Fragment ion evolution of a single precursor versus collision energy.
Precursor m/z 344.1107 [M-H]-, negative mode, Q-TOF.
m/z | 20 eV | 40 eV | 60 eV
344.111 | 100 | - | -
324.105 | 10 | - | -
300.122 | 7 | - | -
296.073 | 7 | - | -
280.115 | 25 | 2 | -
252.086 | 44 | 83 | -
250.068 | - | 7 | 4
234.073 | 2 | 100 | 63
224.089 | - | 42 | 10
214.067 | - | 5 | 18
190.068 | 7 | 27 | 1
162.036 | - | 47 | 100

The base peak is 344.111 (C19H16F2NO3-) when the collision energy is low and 162.036 (C9H5FNO-) when it is high.
Base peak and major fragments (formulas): 190.068 C11H9FNO-; 162.036 C9H5FNO-
Anyone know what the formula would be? C19H17F2NO3
Structure, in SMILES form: c1(F)ccc(C2(C(=O)Nc3cc(C(=O)O)ccc3C)CCC2)c(F)c1
